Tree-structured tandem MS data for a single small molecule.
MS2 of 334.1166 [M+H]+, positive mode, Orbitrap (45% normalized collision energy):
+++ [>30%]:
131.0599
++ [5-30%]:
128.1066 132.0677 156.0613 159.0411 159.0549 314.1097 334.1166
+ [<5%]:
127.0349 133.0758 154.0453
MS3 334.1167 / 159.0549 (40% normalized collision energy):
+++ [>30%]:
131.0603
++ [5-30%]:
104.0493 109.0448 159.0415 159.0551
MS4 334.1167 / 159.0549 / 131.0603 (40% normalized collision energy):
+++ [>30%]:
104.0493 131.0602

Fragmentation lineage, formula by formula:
C17H15F3N3O+, minus C8H8F3N gives C9H7N2O+, minus CO gives C8H7N2+
{"formula": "C17H14F3N3O", "name": "2-{1H-PYRROLO[2,3-B]PYRIDIN-3-YL}-N-{[4-(TRIFLUOROMETHYL)PHENYL]METHYL}ACETAMIDE", "smiles": "n1cccc2c(CC(=O)NCc3ccc(C(F)(F)F)cc3)c[nH]c12"}
